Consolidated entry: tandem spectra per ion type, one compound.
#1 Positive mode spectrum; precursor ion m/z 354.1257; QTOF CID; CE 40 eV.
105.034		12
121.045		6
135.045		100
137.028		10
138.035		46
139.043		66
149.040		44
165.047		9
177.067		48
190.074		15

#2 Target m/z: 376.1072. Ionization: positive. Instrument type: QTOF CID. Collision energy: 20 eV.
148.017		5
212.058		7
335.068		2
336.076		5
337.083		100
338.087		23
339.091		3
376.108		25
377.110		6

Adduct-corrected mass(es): 353.1184 from 354.1257 as [M+H]+, 353.1180 from 376.1072 as [M+Na]+.
FORMULA	C19H16FN3O3
FRAGMENTS	from the [M+Na]+ precursor, 337.083 C16H13FN3NaO3+, 336.076 C16H12FN3NaO3+, 148.017 C6H4FNNaO+
SMILES	C#CCOc1ccc(F)cc1NCc1nnc(-c2ccccc2OC)o1
NAME	5-fluoro-N-{[5-(2-methoxyphenyl)-1,3,4-oxadiazol-2-yl]methyl}-2-(prop-2-yn-1-yloxy)aniline
